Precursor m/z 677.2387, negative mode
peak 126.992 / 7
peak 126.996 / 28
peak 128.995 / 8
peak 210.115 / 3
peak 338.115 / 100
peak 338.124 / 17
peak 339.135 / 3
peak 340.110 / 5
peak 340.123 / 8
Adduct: [2M-H]-
Formula: C17H22ClNO4
Precursor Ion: C34H43Cl2N2O8-
Fragments: 338.115 C17H21ClNO4-, 210.115 C11H16NO3-, 126.996 C6H4ClO-
Smiles: CC(Oc1ccccc1Cl)C(=O)N1CCCC(CCC(=O)O)C1
Instrument: Bruker timsTOF Pro 2
Collision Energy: 40 eV
Ccs: 248.2
